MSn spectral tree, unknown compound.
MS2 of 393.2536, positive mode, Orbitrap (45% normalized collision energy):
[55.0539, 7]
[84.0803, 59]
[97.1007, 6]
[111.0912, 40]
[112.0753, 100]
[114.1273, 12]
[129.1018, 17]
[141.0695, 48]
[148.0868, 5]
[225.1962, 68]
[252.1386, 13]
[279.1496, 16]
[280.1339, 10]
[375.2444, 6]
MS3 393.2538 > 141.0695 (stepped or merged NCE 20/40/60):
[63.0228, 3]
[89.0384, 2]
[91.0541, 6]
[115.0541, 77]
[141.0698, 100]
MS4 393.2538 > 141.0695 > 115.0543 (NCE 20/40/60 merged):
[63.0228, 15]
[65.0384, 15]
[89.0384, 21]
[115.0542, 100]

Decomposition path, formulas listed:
C25H33N2O2+ -(C14H24N2O2)-> C11H9+ -(C2H2)-> C9H7+
1. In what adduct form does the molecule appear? [M+H]+
2. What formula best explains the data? C25H32N2O2
3. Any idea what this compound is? N-CYCLOHEPTYL-1-[2-(NAPHTHALEN-1-YL)ACETYL]PIPERIDINE-3-CARBOXAMIDE
4. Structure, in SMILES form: O=C(NC1CCCCCC1)C1CCCN(C(=O)Cc2cccc3ccccc23)C1
